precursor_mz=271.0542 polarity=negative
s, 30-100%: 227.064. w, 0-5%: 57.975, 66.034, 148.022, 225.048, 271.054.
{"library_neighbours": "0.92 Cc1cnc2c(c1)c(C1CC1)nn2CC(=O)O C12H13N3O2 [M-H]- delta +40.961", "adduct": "[M-H]-", "neutral_mass": "272.0619", "candidate_formulas": "C14H12N2O2S (-1.7 ppm), C12H6F2N6 (-2.7 ppm), C7H9FN8OS (+3.9 ppm); 20 CHNOPSFCl formulas within 5 ppm", "formula": "C14H12N2O2S", "precursor_ion": "C14H11N2O2S-", "fragments": "227.064 C13H11N2S-; 148.022 C8H6NS-; 66.034 C4H4N-", "smiles": "Cc1cc(C)c2c(-n3cccc3)c(C(=O)O)sc2n1", "name": "4,6-dimethyl-3-(1H-pyrrol-1-yl)thieno[2,3-b]pyridine-2-carboxylic acid", "instrument": "Orbitrap ID-X", "collision_energy": "stepped or merged NCE 15/20/60"}
